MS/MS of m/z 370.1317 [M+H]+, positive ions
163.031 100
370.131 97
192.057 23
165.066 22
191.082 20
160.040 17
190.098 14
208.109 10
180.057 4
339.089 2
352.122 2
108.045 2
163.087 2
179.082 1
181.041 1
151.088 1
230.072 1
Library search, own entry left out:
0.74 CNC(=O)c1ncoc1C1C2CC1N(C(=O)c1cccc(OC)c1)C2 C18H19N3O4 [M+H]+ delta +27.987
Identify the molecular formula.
C18H16FN5O3
What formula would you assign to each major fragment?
208.109 C10H14N3O2+; 192.057 C9H7FN3O+; 191.082 C10H11N2O2+; 190.098 C10H12N3O+; 180.057 C8H7FN3O+; 163.031 C8H4FN2O+
Best-matching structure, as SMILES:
CNC(=O)c1ncoc1C1C2CC1N(C(=O)c1cc(F)cc3[nH]cnc13)C2
Instrument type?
Bruker timsTOF Pro 2
CE:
20 eV
CCS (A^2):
176.8
